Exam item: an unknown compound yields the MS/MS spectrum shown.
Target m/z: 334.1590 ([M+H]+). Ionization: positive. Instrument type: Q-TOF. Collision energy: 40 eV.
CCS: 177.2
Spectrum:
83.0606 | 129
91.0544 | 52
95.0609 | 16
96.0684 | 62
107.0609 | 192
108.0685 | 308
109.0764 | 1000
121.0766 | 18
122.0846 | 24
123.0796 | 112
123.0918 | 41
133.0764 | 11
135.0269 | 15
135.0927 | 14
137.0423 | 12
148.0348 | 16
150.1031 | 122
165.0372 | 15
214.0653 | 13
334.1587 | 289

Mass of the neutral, [M+H]+ basis: 334.1590 - 1.0073 = 333.1517 Da
Formula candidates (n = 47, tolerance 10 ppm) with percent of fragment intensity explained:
C10H23N9S2 -0.2 ppm, 100%
C17H23N3O2S +1.9 ppm, 99%
C12H24ClN7S +4.4 ppm, 100%
Explained-intensity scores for C17H23N3O2S and C10H23N9S2 are indistinguishable; the molecular formula is C17H23N3O2S (+1.9 ppm, RDBE 8).
Formulas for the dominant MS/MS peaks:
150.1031 C8H12N3+, loss of C9H12O2S
123.0918 C7H11N2+, loss of C10H13NO2S
109.0764 C6H9N2+, loss of C11H15NO2S
108.0685 C6H8N2+, loss of C11H16NO2S
107.0609 C6H7N2+, loss of C11H17NO2S
96.0684 C5H8N2+, loss of C12H16NO2S
91.0544 C7H7+, loss of C10H17N3O2S; benzyl/tropylium
83.0606 C4H7N2+, loss of C13H17NO2S
Each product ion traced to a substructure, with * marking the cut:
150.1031 *N1CCC(c2nccn2C)C1
96.0684 *C(*)c1nccn1C
83.0606 *c1nccn1C
Hit: 1-methyl-2-{1-[2-(propan-2-yl)benzenesulfonyl]pyrrolidin-3-yl}-1H-imidazole, C17H23N3O2S, CC(C)c1ccccc1S(=O)(=O)N1CCC(c2nccn2C)C1
